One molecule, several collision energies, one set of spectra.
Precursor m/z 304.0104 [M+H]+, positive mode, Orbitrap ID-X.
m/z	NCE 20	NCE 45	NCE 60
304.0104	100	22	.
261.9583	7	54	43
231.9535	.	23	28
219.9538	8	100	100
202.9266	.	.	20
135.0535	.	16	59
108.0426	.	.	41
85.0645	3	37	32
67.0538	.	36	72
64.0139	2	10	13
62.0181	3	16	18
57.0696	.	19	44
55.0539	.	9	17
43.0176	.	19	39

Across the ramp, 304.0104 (C10H15BrN3OS+) is the base peak at the low end and 219.9538 (C5H7BrN3S+) at the high end.
formula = C10H14BrN3OS
smiles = CSc1ncc(Br)c(NCC2CCCO2)n1
